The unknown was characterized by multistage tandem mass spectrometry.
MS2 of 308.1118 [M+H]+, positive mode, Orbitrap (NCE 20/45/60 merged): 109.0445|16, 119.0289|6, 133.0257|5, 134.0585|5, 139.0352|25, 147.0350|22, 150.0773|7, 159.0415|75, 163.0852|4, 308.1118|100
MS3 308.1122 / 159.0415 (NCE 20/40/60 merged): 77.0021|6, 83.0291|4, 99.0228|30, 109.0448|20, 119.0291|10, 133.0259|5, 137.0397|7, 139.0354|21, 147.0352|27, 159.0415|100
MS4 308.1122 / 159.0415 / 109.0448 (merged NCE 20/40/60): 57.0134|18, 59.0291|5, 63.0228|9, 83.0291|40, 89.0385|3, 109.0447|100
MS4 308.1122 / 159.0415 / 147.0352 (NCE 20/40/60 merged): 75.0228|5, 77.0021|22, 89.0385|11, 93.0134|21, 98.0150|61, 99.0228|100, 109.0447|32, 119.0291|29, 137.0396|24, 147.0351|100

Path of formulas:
C14H13F3N5+, minus C6H7N5 gives C8H6F3+, minus CF2 gives C7H6F+
1. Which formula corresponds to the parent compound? C14H12F3N5
2. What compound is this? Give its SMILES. Cn1ncc2c(NCCc3ccc(F)c(F)c3F)ncnc21
3. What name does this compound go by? 1-methyl-N-[2-(2,3,4-trifluorophenyl)ethyl]-1H-pyrazolo[3,4-d]pyrimidin-4-amine
